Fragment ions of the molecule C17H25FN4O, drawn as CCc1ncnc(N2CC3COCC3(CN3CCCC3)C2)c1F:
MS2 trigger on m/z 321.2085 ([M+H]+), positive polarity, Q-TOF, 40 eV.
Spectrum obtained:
s, > 30 %: m/z 168.094 84.081
m, 5–30 %: m/z 321.209 250.135 220.125 206.109 156.094 154.078 127.067 95.050
w, ≤ 5 %: m/z 194.109 142.079
